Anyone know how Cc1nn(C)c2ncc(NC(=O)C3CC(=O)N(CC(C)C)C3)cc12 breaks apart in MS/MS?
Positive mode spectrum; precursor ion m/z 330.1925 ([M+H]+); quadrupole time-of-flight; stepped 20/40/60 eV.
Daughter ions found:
idx|Ion m/z|Relative intensity|ion
1|84.0448|0.037|C4H6NO+
2|86.0968|0.244|C5H12N+
3|122.0717|0.025|
4|148.0749|0.028|C9H10NO+
5|161.0820|0.031|C8H9N4+
6|162.0904|0.037|
7|163.0991|0.269|C8H11N4+
8|189.0781|0.046|C9H9N4O+
9|217.1096|0.679|C11H13N4O+
10|245.1045|0.747|C12H13N4O2+
11|257.1047|0.047|C13H13N4O2+
12|274.1308|0.027|C13H16N5O2+
13|330.1939|1.000|C17H24N5O2+
Ion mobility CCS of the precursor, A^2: 186.3
